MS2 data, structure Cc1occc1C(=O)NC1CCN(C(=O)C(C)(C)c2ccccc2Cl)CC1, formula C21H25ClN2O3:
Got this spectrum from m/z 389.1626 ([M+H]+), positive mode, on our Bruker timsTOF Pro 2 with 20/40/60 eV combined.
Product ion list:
[109.0294 -- 61 [C6H5O2+] | 125.0162 -- 999 [C7H6Cl+] | 153.0475 -- 640 [C9H10Cl+] | 209.1294 -- 87 | 389.1638 -- 277 [C21H26ClN2O3+]]
Ion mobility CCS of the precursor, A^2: 192.4
